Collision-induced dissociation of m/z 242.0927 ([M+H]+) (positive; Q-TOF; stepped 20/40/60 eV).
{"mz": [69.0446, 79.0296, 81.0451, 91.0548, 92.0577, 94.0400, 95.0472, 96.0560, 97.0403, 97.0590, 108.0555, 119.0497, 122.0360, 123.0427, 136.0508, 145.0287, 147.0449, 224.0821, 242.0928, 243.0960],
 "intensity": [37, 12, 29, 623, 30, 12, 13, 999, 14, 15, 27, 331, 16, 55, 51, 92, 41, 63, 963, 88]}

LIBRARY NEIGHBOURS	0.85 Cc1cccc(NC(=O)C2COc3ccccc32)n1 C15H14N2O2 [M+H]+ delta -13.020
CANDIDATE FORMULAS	C5H13ClFN7O (0.0 ppm), C13H11N3O2 (+1.2 ppm), C10H12FN3O3 (-3.5 ppm), C6H16FN5S2 (+9.6 ppm); 13 CHNOPSFCl formulas within 10 ppm
FORMULA	C13H11N3O2
FRAGMENTS	224.0821 C13H10N3O+, 145.0287 C9H5O2+, 119.0497 C8H7O+, 96.0560 C4H6N3+, 91.0548 C7H7+
NEUTRAL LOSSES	H2O (water) to 224.0821
RDBE	10
SMILES	O=C(Nc1cnccn1)C1COc2ccccc21
